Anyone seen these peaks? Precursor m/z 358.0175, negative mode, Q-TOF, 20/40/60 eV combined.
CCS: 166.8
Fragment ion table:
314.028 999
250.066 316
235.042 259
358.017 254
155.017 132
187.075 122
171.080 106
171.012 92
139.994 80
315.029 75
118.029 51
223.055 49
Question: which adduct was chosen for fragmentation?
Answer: [M-H]-
Question: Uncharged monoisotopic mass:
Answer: 359.0246
Question: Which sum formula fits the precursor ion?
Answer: C12H12N3O6S2-
Question: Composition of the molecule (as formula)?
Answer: C12H13N3O6S2
Question: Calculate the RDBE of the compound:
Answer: 8
Question: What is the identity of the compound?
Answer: 4-(4-methanesulfonylbenzenesulfonamido)-1-methyl-1H-pyrazole-5-carboxylic acid
Question: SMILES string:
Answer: Cn1ncc(NS(=O)(=O)c2ccc(S(C)(=O)=O)cc2)c1C(=O)O
